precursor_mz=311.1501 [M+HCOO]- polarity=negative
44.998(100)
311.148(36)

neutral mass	266.1518
candidate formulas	C15H22O4 (+0.3 ppm), C13H24F2OS (+1.1 ppm), C10H23ClN4O2 (+3.5 ppm), C12H23FO5 (-4.0 ppm); 7 CHNOPSFCl formulas within 5 ppm
formula	C15H22O4
fragments	44.998 CHO2-
rdbe	5
class	Lipids and lipid-like molecules > Prenol lipids > Terpene lactones
np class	Terpenoids / Sesquiterpenoids / Eudesmane sesquiterpenoids
groups	lactone, alcohol
smiles	CC1=C2C3OC(=O)C(C)C3(O)CCC2(C)CCC1O
name	(3R,3aR,5aR,8R,9bS)-3a,8-dihydroxy-3,5a,9-trimethyl-3a,4,5,5a,6,7,8,9b-octahydronaphtho[1,2-b]furan-2(3H)-one
reported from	Sphaeranthus indicus, Grangea maderaspatana
instrument	Orbitrap ID-X
collision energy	NCE 15%
